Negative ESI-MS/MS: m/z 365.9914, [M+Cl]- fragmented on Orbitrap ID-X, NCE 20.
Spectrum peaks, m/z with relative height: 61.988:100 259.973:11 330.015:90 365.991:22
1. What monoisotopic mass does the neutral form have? 331.0219
2. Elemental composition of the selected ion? C13H15BrClFNO3-
3. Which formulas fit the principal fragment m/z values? 330.015 C13H14BrFNO3-; 259.973 C9H8BrFNO2-
4. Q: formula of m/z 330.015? C13H14BrFNO3-
5. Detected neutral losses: ClH (hydrogen chloride) to 330.015
6. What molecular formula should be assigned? C13H15BrFNO3
7. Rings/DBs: 6
8. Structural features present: amide; alcohol; benzene ring; aryl fluoride; aryl bromide
9. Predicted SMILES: CC(O)(C(=O)NC1CC(O)C1)c1ccc(F)c(Br)c1
